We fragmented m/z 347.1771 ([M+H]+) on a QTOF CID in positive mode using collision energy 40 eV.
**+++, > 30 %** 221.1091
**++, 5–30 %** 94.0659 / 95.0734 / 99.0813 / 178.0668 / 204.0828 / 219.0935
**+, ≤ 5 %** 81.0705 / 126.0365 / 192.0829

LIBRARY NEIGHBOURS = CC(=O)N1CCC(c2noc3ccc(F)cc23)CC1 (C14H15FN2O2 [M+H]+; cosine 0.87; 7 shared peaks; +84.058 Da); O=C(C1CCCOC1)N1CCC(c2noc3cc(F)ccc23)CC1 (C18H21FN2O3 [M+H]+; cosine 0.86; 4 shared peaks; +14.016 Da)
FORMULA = C19H23FN2O3
FRAGMENTS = 221.1091 C12H14FN2O+; 99.0813 C6H11O+; 95.0734 C6H9N+
SMILES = CC1COCCC1C(=O)N1CCC(c2noc3cc(F)ccc23)CC1
